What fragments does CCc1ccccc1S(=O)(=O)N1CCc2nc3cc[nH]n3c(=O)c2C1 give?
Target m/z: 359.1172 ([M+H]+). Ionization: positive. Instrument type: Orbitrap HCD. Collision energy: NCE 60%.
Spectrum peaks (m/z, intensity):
**faint (≤ 5 %)** 69.044	103.054 [C8H7+]	107.060	146.071 [C8H8N3+]	174.066 [C9H8N3O+]	190.084 [C9H10N4O+]
**moderate (5–30 %)** 79.054 [C6H7+]	120.055 [C6H6N3+]	134.071 [C7H8N3+]	135.079 [C7H9N3+]	163.074 [C8H9N3O+]	189.077 [C9H9N4O+]
**intense (> 30 %)** 105.069 [C8H9+]	161.058 [C8H7N3O+]	162.066 [C8H8N3O+]
